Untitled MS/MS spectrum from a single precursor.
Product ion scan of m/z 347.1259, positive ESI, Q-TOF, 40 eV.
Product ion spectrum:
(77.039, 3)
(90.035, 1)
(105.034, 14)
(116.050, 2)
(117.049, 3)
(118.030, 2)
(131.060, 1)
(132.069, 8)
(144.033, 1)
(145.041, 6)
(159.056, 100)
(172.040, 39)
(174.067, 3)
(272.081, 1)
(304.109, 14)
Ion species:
[M+H]+
What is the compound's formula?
C18H14N6O2
Report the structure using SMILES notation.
Cn1nnnc1-c1cccc(NC(=O)c2cc(-c3ccccc3)on2)c1
